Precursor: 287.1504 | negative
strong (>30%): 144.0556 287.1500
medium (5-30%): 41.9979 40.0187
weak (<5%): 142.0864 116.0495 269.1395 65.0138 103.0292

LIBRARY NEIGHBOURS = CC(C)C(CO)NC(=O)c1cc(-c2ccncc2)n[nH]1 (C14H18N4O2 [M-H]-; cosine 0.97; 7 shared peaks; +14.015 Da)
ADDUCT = [M-H]-
NEUTRAL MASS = 288.1586
FORMULA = C15H20N4O2
DIAGNOSTIC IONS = 41.9979 = cyanate
SMILES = CCC(C)C(CO)NC(=O)c1cc(-c2ccccn2)n[nH]1
INSTRUMENT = Orbitrap ID-X
COLLISION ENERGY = stepped or merged NCE 20/30/60
